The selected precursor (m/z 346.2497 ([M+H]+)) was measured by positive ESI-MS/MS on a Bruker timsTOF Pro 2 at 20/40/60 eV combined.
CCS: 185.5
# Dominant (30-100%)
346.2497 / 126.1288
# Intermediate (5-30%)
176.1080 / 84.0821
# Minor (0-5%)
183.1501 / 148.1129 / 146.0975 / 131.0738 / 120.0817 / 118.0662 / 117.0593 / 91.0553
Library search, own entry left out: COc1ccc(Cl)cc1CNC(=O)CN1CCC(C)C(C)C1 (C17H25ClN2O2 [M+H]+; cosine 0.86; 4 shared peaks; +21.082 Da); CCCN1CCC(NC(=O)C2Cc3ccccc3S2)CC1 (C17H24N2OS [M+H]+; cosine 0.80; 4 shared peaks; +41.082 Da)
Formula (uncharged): C20H31N3O2
Peak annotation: 176.1080 C11H14NO+; 126.1288 C8H16N+; 84.0821 C5H10N+
Mass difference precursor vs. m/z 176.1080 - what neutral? C9H18N2O
What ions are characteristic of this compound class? 84.0821 = tetrahydropyridinium (piperidine type)
From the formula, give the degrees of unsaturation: 7
Annotated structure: CC(C)N1CCCCC1C(=O)NCc1ccccc1N1CCOCC1
